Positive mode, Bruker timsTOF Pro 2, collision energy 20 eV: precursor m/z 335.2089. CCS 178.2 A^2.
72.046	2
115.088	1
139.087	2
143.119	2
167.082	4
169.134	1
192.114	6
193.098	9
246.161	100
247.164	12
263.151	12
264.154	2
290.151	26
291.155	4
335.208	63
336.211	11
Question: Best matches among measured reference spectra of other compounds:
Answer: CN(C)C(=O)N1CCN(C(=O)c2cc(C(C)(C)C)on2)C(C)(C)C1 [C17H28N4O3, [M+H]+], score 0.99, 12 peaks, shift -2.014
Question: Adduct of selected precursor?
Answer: [M+H]+
Question: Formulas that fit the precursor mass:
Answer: C15H31N2O4P (-1.6 ppm), C17H26N4O3 (+3.4 ppm), C14H28ClFN6 (-9.5 ppm); 20 CHNOPSFCl formulas within 10 ppm
Question: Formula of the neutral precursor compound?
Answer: C17H26N4O3
Question: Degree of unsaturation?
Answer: 7
Question: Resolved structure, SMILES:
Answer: CN(C)C(=O)N1CCN(C(=O)c2noc3c2CCCC3)C(C)(C)C1
Question: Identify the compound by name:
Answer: N,N,3,3-tetramethyl-4-(4,5,6,7-tetrahydro-1,2-benzoxazole-3-carbonyl)piperazine-1-carboxamide
